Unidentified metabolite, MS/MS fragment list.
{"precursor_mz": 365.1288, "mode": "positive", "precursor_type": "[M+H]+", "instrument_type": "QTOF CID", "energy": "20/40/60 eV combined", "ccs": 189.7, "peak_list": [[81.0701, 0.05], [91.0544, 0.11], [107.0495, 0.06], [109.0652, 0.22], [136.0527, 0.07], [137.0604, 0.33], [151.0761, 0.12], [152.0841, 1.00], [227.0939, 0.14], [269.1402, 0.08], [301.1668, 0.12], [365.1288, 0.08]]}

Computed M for [M+H]+: 365.1288 - 1.0073 = 364.1215
10 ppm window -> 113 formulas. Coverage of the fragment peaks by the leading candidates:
C13H21FN4O5S -0.4 ppm, 100%
C14H25N2O5PS -1.8 ppm, 100%
C15H25ClN2O4S -2.3 ppm, 100%
C16H20N4O4S +2.7 ppm, 100%
Equal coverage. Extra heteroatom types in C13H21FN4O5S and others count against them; C16H20N4O4S stands (+2.7 ppm, RDBE 9).
Here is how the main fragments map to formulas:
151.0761 C9H11O2+, loss of C7H10N4O2S
137.0604 C8H9O2+, loss of C8H12N4O2S
109.0652 C7H9O+, loss of C9H12N4O3S
107.0495 C7H7O+, loss of C9H14N4O3S
91.0544 C7H7+, loss of C9H14N4O4S
Final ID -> COc1cc(C)c(S(=O)(=O)Nc2nn(C(C)C)cc2C#N)cc1OC | C16H20N4O4S
